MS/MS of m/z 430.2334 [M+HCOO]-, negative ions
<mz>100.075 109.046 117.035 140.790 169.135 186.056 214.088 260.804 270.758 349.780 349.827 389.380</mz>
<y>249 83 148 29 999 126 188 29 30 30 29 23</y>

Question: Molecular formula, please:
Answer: C22H31N3O3
Question: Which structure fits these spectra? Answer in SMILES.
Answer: CCCNC(=O)C1CCCN(C(=O)C2CCCN2C(=O)Cc2ccccc2)C1
Question: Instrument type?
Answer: Bruker timsTOF Pro 2
Question: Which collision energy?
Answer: 60 eV
Question: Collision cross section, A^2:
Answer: 202.1
